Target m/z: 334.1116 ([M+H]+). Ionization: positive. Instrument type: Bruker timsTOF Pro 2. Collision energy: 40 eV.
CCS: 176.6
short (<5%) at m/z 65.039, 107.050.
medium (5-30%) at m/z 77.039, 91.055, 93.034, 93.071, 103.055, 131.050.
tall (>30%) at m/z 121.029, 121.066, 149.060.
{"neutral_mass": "333.1035", "precursor_ion": "C17H20NO4S+", "fragments": "149.060 C9H9O2+, 131.050 C9H7O+, 121.066 C8H9O+, 121.029 C7H5O2+, 103.055 C8H7+, 93.071 C7H9+, 93.034 C6H5O+, 91.055 C7H7+", "diagnostic_ions": "77.039 = phenyl", "formula": "C17H19NO4S", "rdbe": "9", "groups": "amide, benzene ring", "smiles": "CCOc1ccccc1C(=O)NCCS(=O)(=O)c1ccccc1", "name": "N-[2-(benzenesulfonyl)ethyl]-2-ethoxybenzamide"}
